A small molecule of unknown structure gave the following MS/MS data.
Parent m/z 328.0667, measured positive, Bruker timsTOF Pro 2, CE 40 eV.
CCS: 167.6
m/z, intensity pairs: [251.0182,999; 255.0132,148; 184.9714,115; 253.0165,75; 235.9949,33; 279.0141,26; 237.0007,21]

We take [M+H]+, so the intact neutral weighs 328.0667 - 1.0073 = 327.0594 Da.
Elemental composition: C13H18BrN3O2, +3.6 ppm, RDBE 6.
The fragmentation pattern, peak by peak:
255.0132 C10H12BrN2O+, loss of C3H7NO
251.0182 C11H12BrN2+, loss of C2H7NO2
235.9949 C10H9BrN2+, loss of C3H10NO2
184.9714 C6H6BrN2+, loss of C7H13NO2
Output: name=2-[1-(5-bromopyridin-3-yl)-3-hydroxypiperidin-3-yl]-N-methylacetamide; formula=C13H18BrN3O2; smiles=CNC(=O)CC1(O)CCCN(c2cncc(Br)c2)C1
Spatial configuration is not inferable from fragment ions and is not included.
